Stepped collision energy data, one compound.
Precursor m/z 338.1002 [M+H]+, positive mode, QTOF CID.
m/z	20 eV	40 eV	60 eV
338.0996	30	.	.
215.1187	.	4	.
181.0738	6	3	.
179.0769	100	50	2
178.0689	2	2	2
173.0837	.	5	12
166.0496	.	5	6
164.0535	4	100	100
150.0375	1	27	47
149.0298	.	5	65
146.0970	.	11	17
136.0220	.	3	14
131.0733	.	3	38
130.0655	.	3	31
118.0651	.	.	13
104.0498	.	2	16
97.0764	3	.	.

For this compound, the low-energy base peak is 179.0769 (C10H13NS+) and the high-energy base peak is 164.0535 (C9H10NS+).
Question: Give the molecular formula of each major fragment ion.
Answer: 179.0769 C10H13NS+; 164.0535 C9H10NS+; 150.0375 C8H8NS+; 149.0298 C8H7NS+; 146.0970 C10H12N+; 136.0220 C7H6NS+; 118.0651 C8H8N+
Question: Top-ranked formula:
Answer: C15H19N3O2S2
Question: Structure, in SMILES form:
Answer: Cc1nc(S(=O)(=O)N2c3ccccc3SC(C)C2C)cn1C
